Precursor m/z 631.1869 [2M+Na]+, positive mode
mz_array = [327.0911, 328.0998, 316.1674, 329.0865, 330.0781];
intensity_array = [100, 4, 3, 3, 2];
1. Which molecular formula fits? C14H16N4O2S
2. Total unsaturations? 9
3. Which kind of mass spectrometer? Bruker timsTOF Pro 2
4. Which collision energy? stepped 20/40/60 eV
5. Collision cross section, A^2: 255.9
